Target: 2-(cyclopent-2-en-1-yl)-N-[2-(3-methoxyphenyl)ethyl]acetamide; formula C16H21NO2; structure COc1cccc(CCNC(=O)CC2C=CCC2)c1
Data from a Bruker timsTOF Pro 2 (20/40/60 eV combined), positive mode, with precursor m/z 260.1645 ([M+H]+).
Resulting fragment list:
dominant: 105.0707 [C8H9+] / 135.0813 [C9H11O+] / 152.1078 [C9H14NO+] / 260.1648 [C16H22NO2+]
intermediate: 67.0547 [C5H7+] / 77.0390 [C6H5+] / 79.0546 [C6H7+] / 81.0705 [C6H9+] / 91.0551 [C7H7+] / 103.0552 [C8H7+] / 120.0579 [C8H8O+] / 178.0867 [C10H12NO2+]
minor: 83.0859 [C6H11+]
Ion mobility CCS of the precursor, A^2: 161.4
